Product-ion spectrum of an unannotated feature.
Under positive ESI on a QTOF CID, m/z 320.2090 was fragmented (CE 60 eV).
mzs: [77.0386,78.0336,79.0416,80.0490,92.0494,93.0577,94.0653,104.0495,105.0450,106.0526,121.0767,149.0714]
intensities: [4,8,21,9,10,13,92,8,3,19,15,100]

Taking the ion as [M+H]+, the neutral mass is 320.2090 - 1.0073 = 319.2017 Da.
12 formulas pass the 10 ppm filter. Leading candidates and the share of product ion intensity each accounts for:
C16H25N5O2 +2.8 ppm, 100%
C11H26ClN9 +5.5 ppm, 78%
C11H23F2N9 -8.5 ppm, 97%
Top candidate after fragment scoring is C16H25N5O2 at +2.8 ppm with RDBE 7.
Can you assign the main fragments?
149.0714 C8H9N2O+, loss of C8H17N3O
121.0767 C7H9N2+, loss of C9H17N3O2
106.0526 C6H6N2+, loss of C10H20N3O2
94.0653 C6H8N+, loss of C10H18N4O2
93.0577 C6H7N+, loss of C10H19N4O2
92.0494 C6H6N+, loss of C10H20N4O2
79.0416 C5H5N+, loss of C11H21N4O2
Assign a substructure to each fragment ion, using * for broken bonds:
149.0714 *C(=O)c1ccc(N(C)C)nc1
121.0767 *c1ccc(N(C)C)nc1
94.0653 *CN1CCC(*)CC1
79.0416 *c1ccc(*)nc1
The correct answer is 6-(dimethylamino)-N-{1-[(methylcarbamoyl)methyl]piperidin-4-yl}pyridine-3-carboxamide, C16H25N5O2, SMILES CNC(=O)CN1CCC(NC(=O)c2ccc(N(C)C)nc2)CC1.
